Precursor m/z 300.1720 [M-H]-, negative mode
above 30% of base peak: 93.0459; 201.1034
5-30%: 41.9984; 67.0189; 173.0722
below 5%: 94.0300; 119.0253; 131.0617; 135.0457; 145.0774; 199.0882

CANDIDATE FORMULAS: C17H23N3O2 (+0.8 ppm), C10H23N9S (-1.4 ppm), C14H27ClF3N (+2.9 ppm); 9 CHNOPSFCl formulas within 5 ppm
FORMULA: C17H23N3O2
FRAGMENTS: 201.1034 C12H13N2O-; 173.0722 C10H9N2O-; 145.0774 C9H9N2-; 93.0459 C5H5N2-; 67.0189 C4H3O-; 41.9984 CNO-
RDBE: 8
SMILES: O=C(Nc1ccncc1)C1CCCCC1C(=O)N1CCCC1
INSTRUMENT: Orbitrap ID-X
COLLISION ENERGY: NCE 60
